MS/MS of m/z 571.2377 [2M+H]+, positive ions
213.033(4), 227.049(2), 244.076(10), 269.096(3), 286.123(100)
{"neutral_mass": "285.1147", "formula": "C12H19N3O3S", "precursor_ion": "C24H39N6O6S2+", "fragments": "213.033 C8H9N2O3S+", "smiles": "C(=O)(c1ccc(CNS(N)(=O)=O)cc1)N(C)C(C)C", "instrument": "Bruker timsTOF Pro 2", "collision_energy": "40 eV", "ccs": "226.8"}
